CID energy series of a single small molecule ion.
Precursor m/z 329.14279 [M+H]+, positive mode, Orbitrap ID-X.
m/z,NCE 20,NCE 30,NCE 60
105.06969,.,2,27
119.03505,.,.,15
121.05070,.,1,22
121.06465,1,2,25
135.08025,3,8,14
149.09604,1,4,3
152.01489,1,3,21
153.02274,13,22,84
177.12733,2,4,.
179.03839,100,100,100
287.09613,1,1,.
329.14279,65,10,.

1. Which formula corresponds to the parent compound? C17H20N4OS
2. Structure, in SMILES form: c1cc(C(C)C)c(OCCSc2ncnc3nc[nH]c23)cc1C
